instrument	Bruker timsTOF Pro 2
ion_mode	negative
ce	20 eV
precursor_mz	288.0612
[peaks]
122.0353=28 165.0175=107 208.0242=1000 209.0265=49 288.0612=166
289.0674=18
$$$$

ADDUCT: [M-H]-
NEUTRAL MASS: 289.0685
CANDIDATE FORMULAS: C14H12FN3OS (-0.1 ppm), C9H12F5N3S (+4.4 ppm), C9H7N9O3 (+4.5 ppm), C9H18F2NO3PS (-9.8 ppm); 41 CHNOPSFCl formulas within 10 ppm
FORMULA: C14H12FN3OS
SMILES: Cc1c(C(=O)NCc2ncc[nH]2)sc2cccc(F)c12
